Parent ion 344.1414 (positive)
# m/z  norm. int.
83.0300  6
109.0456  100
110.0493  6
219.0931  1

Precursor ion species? [M+H]+. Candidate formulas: C15H19F2N3O4 (-0.7 ppm), C18H18FN3O3 (+2.6 ppm), C10H22FN5O5S (+4.5 ppm), C15H19F6NO (-8.6 ppm); 60 CHNOPSFCl formulas within 10 ppm. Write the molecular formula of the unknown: C18H18FN3O3. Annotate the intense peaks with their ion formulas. 109.0456 C7H6F+. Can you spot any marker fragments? 109.0456 = fluorobenzyl. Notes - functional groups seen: amide, lactam, benzene ring, pyridine, aryl fluoride. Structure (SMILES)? CC1(C(=O)Nc2ccc(=O)n(Cc3cccc(F)c3)c2)CCC(=O)N1. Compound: (2S)-N-{1-[(3-fluorophenyl)methyl]-6-oxo-1,6-dihydropyridin-3-yl}-2-methyl-5-oxopyrrolidine-2-carboxamide. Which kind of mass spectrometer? Bruker timsTOF Pro 2. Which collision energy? 40 eV. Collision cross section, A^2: 188.0.
